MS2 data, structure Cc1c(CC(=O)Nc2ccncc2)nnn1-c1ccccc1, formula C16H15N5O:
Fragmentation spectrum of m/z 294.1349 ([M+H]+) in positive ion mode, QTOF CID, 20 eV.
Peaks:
|Ion m/z|RA|ion|
|:-:|:-:|:-:|
|95.061|28|C5H7N2+|
|96.045|3||
|118.066|4||
|121.040|88|C6H5N2O+|
|144.082|9||
|145.079|4||
|146.097|4||
|172.076|26||
|200.083|10|C11H10N3O+|
|238.135|52||
|266.130|37||
|294.135|100|C16H16N5O+|
Ion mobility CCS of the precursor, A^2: 176.2
